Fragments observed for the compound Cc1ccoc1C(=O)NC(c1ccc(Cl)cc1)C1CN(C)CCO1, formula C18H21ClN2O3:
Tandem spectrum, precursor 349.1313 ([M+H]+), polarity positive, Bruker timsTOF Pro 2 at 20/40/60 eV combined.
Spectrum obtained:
98.0609:3[C5H8NO+] 99.0687:39[C5H9NO+] 109.0291:6[C6H5O2+] 125.0162:15[C7H6Cl+] 224.0841:100[C12H15ClNO+] 349.1315:32[C18H22ClN2O3+]
